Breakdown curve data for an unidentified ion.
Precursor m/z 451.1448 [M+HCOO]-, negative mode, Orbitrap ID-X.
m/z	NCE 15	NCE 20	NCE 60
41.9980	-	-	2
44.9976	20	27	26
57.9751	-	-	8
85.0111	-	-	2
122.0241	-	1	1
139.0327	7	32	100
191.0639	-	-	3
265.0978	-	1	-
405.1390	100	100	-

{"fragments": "405.1390 C22H21N4O2S-", "formula": "C22H22N4O2S", "smiles": "Cc1cc(C)nc(SCc2ccc(C(=O)NCCc3c[nH]c4ccccc34)o2)n1"}
